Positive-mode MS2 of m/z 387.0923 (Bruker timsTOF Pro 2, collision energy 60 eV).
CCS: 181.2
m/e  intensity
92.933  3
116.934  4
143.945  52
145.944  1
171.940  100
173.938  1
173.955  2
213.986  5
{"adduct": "[M+H]+", "formula": "C16H23BrN2O4", "fragments": "213.986 C8H9BrNO+, 171.940 C5H3BrNO+, 143.945 C4H3BrN+", "smiles": "CC(C)n1cc(Br)cc1C(=O)N(CCC(=O)O)C1CCOCC1"}
